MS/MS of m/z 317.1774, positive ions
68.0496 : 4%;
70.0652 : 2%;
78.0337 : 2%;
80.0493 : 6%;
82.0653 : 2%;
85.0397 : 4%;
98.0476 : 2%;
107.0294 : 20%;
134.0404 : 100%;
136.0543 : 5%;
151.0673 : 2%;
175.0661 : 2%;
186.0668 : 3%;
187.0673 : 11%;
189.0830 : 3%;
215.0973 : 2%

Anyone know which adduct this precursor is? [M+H]+. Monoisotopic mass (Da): 316.1699. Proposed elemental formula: C17H21FN4O. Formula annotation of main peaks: 187.0673 C11H8FN2+, 134.0404 C8H5FN+, 107.0294 C7H4F+. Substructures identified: tertiary amine; nitrile; urea; benzene ring; piperidine; aryl fluoride. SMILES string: CC(C)N1C(=O)NC2CN(Cc3cc(F)ccc3C#N)CCC21. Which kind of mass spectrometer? Bruker timsTOF Pro 2. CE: 60 eV. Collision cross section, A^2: 165.6.
